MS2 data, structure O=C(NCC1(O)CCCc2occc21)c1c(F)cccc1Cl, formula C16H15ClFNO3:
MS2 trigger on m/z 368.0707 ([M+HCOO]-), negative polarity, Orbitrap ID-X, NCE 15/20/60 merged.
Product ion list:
41.9980 ... 0.26 CNO- / 44.9977 ... 0.45 / 128.9908 ... 0.04 C6H3ClF- / 192.0658 ... 1.00 C10H10NO3- /
322.0643 ... 0.83 C16H14ClFNO3-
